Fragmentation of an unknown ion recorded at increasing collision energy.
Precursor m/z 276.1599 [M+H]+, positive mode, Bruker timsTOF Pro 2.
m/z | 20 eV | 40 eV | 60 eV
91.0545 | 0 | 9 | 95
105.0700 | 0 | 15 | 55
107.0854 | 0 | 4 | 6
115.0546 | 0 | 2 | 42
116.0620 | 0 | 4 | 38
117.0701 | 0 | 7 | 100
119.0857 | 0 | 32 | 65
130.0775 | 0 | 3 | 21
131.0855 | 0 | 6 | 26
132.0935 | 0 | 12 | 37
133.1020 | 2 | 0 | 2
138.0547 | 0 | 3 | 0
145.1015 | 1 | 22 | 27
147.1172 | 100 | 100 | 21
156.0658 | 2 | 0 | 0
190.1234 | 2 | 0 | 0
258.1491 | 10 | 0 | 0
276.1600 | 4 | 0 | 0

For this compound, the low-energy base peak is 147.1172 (C11H15+) and the high-energy base peak is 117.0701 (C9H9+).
{"formula": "C16H21NO3", "smiles": "Cc1cc(C)c(CCNC(=O)C2(C(=O)O)CC2)c(C)c1"}
